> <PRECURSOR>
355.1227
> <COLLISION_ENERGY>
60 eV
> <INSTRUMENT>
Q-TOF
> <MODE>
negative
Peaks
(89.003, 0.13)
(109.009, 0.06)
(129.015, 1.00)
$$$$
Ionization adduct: [M+HCOO]-. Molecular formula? C14H16F2N4O2. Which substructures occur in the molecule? urea; benzene ring; imidazole; aryl fluoride. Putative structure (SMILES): O=C(NCCOc1ccc(F)c(F)c1)NCCn1ccnc1.
